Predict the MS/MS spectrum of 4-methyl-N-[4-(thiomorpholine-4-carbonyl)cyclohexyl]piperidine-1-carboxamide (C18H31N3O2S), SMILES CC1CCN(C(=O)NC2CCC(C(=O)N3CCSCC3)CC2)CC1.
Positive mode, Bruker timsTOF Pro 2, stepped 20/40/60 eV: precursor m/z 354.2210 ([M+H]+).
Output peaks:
79.055 <0.03>(C6H7+) 81.070 <0.18>(C6H9+) 83.086 <0.03>(C6H11+) 100.113 <0.40>(C6H14N+) 104.053 <0.14>(C4H10NS+) 109.065 <0.04>(C7H9O+) 126.092 <0.12>(C7H12NO+) 152.071 <0.06>(C8H10NO2+) 212.112 <0.06>(C11H18NOS+) 255.117 <1.00>(C12H19N2O2S+) 354.221 <0.11>(C18H32N3O2S+)
Collision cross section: 191.8
